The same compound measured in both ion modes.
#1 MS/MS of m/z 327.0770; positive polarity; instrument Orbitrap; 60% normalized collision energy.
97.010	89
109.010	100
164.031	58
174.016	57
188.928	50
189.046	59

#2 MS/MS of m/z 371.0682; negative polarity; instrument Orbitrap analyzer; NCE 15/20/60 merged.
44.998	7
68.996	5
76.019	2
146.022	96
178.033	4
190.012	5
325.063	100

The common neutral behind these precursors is 326.0697 from 327.0770 as [M+H]+, 326.0700 from 371.0682 as [M+HCOO]-.
{"formula": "C15H13F3N2OS", "fragments": "from the [M+HCOO]- precursor, 325.063 C15H12F3N2OS-; 178.033 C9H8NOS-; 146.022 C6H3F3N-; 68.996 CF3-", "smiles": "O=C(NCC1(c2ccsc2)CC1)c1ccc(C(F)(F)F)nc1"}
